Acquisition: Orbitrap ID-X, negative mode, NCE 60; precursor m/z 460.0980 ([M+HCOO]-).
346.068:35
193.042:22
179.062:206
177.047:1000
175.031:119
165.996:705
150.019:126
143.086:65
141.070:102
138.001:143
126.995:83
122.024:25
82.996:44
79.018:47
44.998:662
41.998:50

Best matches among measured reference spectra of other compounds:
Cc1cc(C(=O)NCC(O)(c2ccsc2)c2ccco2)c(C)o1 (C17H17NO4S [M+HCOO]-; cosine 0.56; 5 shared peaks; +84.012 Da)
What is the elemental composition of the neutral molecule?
C22H22ClNO3S
Precursor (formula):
C23H23ClNO5S-
SMILES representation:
O=C(NCC(O)(c1ccsc1)c1ccco1)C1(c2ccc(Cl)cc2)CCCC1
